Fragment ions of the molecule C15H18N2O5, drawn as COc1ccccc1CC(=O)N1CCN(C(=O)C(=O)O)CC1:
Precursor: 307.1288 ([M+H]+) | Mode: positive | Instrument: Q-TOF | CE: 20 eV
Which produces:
strong (>30%): 87.0915 115.0874 121.0655
medium (5-30%): 91.0550 263.1376
weak (<5%): 112.0314 307.1239
